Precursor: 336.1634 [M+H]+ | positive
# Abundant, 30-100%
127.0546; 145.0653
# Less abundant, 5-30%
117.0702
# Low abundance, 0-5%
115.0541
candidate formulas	C18H23ClFN3 (-1.0 ppm), C18H25NO3S (+1.8 ppm), C18H22FNO4 (+8.5 ppm); 38 CHNOPSFCl formulas within 10 ppm
formula	C18H25NO3S
smiles	CC(C)c1ccc(C2CC2C(=O)NCC2CCS(=O)(=O)C2)cc1
name	N-[(1,1-dioxo-1lambda6-thiolan-3-yl)methyl]-2-[4-(propan-2-yl)phenyl]cyclopropane-1-carboxamide
instrument	Bruker timsTOF Pro 2
collision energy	40 eV
ccs	191.0
